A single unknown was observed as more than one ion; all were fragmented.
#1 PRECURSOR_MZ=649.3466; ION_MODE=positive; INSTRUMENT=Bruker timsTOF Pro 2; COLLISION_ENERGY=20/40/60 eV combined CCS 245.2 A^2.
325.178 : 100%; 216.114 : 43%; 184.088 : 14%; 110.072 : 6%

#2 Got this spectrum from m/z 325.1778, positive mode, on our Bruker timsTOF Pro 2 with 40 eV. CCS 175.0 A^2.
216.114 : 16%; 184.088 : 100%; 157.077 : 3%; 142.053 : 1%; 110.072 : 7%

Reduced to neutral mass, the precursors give 324.1697 from 649.3466 as [2M+H]+, 324.1705 from 325.1778 as [M+H]+.
- Formula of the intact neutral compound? C17H20N6O
- Key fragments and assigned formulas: from the [2M+H]+ precursor, 325.178 C17H21N6O+, 216.114 C12H14N3O+, 184.088 C11H10N3+, 110.072 C5H8N3+
- Write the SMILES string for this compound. COC1CC(c2nnc3n2CCC3)N(c2ccc(C)c(C#N)n2)C1
